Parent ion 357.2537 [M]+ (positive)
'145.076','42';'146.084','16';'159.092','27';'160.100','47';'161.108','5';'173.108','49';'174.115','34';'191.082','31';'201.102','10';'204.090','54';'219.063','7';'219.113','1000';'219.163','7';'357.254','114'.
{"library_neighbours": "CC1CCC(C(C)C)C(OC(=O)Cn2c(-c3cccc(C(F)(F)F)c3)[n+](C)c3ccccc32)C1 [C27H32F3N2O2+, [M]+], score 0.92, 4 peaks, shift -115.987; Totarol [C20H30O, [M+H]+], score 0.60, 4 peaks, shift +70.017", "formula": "C22H33N2O2+", "smiles": "CCc1n(CC(=O)OC2CC(C)CCC2C(C)C)c2ccccc2[n+]1C", "instrument": "Orbitrap ID-X", "collision_energy": "merged NCE 20/30/60"}
